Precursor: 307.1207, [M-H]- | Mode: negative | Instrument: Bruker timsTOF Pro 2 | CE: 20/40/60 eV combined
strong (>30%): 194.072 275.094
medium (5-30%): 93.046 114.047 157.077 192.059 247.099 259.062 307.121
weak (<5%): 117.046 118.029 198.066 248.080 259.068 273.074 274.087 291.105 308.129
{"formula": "C17H16N4O2", "groups": "amide; methoxy; benzene ring; pyridine; pyrazole", "smiles": "COc1ccccc1-c1nn(C)cc1C(=O)Nc1ccncc1"}
